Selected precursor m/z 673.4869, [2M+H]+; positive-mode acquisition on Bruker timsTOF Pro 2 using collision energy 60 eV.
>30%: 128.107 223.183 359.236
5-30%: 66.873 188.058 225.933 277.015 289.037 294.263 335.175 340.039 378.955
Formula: C19H32N2O3
Precursor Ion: C38H65N4O6+
Fragments: 128.107 C7H14NO+
Smiles: CC1(C(=O)NCC2(CNC(=O)C3(C)CCC3)CCOCC2)CCC1
